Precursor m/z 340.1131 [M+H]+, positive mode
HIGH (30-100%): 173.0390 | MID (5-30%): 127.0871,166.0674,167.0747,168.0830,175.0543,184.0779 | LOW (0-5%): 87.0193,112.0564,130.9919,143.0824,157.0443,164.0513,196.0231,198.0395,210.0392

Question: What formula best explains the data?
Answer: C15H18FN3O3S
Question: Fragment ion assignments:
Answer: 210.0392 C10H9FNOS+; 168.0830 C9H11FNO+; 166.0674 C9H12NS+; 127.0871 C6H11N2O+
Question: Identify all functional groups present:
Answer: amide; benzene ring; aryl fluoride
Question: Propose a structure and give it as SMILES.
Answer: CC(C)c1noc(CS(=O)C(C)C(=O)Nc2cccc(F)c2)n1
Question: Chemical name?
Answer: N-(3-fluorophenyl)-2-{[3-(propan-2-yl)-1,2,4-oxadiazol-5-yl]methanesulfinyl}propanamide
Question: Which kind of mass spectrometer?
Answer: Bruker timsTOF Pro 2
Question: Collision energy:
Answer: 20 eV
Question: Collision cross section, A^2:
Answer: 170.5
